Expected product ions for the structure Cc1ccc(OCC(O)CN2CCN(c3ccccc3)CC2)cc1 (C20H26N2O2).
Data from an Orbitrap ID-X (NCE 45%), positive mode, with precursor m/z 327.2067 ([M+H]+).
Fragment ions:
mid-size peaks (5-30%) at m/z 201.1386 [C13H17N2+].
big peaks (30-100%) at m/z 70.0650 [C4H8N+] 120.0807 [C8H10N+] 132.0808 [C9H10N+] 147.0804 [C10H11O+] 160.0995 [C10H12N2+] 175.1231 [C11H15N2+] 327.2065 [C20H27N2O2+].
